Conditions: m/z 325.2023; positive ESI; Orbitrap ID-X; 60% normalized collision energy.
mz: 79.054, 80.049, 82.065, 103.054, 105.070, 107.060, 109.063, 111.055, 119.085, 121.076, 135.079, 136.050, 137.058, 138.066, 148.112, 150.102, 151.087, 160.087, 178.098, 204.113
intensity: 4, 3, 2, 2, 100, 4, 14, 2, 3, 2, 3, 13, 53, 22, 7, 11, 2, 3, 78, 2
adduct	[M+H]+
formula	C19H24N4O
precursor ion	C19H25N4O+
fragments	178.098 C9H12N3O+, 137.058 C6H7N3O+, 105.070 C8H9+
smiles	O=c1c(N2CCN(CCc3ccccc3)CC2)nccn1C1CC1
